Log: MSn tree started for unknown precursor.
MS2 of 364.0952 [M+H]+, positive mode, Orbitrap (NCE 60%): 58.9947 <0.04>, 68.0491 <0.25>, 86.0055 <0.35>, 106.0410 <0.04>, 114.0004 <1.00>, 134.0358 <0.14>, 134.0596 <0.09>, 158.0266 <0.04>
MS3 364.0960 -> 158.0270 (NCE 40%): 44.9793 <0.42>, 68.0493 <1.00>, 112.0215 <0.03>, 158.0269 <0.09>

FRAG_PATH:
C16H18N3O5S+ -(C10H10N2O3)-> C6H8NO2S+
{"formula": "C16H17N3O5S", "name": "cefadroxil", "smiles": "CC1=C(C(=O)O)N2C(=O)C(NC(=O)C(N)c3ccc(O)cc3)C2SC1"}
